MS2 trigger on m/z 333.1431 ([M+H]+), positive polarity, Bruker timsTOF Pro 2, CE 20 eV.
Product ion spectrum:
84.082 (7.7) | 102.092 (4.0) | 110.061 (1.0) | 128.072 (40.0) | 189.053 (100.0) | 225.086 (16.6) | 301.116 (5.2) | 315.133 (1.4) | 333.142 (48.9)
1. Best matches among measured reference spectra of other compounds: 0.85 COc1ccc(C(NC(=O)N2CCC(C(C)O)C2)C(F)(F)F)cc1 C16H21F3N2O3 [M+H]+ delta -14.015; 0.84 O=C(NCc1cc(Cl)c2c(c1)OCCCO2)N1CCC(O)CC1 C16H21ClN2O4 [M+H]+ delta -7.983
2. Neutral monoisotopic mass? 332.1348
3. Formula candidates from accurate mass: C10H25N2O8P (+2.9 ppm), C15H19F3N2O3 (+3.2 ppm), C9H21FN4O8 (+4.5 ppm), C10H26ClN4O4P (-6.6 ppm), C10H18ClFN10 (-9.1 ppm); 62 CHNOPSFCl formulas within 10 ppm
4. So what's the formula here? C15H19F3N2O3
5. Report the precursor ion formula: C15H20F3N2O3+
6. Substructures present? alcohol, methoxy, urea, benzene ring, trifluoromethyl
7. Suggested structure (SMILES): CCC1(O)CN(C(=O)NC(c2ccc(OC)cc2)C(F)(F)F)C1
